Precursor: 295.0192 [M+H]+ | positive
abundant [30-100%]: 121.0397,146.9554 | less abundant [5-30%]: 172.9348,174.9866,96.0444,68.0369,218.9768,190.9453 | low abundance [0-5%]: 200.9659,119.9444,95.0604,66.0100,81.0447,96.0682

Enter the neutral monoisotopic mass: 294.0116. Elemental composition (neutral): C11H11BrN4O. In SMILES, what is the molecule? CCn1cc(Br)c(C(=O)Nc2cccnc2)n1. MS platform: Orbitrap ID-X. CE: 60% (normalized).
